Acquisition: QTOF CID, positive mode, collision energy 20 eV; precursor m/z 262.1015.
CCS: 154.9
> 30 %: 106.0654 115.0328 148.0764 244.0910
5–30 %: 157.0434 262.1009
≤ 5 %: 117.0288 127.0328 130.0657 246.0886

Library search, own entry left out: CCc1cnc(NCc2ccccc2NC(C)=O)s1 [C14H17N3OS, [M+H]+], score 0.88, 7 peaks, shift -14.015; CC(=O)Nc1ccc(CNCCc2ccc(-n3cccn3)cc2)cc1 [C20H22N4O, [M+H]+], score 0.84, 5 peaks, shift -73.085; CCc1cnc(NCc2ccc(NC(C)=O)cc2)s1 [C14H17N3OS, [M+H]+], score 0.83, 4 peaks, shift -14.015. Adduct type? [M+H]+. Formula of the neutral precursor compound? C13H15N3OS. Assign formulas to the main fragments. 244.0910 C13H14N3S+; 148.0764 C9H10NO+; 115.0328 C4H7N2S+; 106.0654 C7H8N+. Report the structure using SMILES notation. CC(=O)Nc1ccccc1CNc1ncc(C)s1.
